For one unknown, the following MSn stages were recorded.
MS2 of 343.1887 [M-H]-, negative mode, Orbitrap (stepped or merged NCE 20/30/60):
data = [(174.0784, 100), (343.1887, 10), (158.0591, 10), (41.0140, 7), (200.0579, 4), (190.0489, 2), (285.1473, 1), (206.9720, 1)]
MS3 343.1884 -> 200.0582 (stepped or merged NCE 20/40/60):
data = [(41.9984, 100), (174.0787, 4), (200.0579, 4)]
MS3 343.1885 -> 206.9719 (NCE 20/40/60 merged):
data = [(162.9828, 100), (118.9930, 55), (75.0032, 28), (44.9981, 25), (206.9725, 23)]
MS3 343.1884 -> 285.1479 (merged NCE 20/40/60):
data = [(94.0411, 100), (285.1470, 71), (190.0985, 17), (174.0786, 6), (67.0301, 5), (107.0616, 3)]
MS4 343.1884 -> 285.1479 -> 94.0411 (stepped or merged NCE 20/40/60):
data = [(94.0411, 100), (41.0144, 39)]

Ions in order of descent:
C17H23N6O2- -(C8H17NO)-> C9H6N5O-
C17H23N6O2- -(C3H6O)-> C14H17N6O-
1. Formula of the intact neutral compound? C17H24N6O2
2. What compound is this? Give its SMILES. COCCC1(NC(=O)NCc2nc(-c3ccccn3)n[nH]2)CCCC1
